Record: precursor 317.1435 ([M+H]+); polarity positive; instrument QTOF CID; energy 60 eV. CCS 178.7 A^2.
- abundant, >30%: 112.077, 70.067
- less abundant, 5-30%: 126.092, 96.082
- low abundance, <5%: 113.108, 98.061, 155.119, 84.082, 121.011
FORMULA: C16H20N4OS
SMILES: CC(=O)NC1CCN(Cc2nnc(-c3ccccc3)s2)CC1
NAME: N-{1-[(5-phenyl-1,3,4-thiadiazol-2-yl)methyl]piperidin-4-yl}acetamide
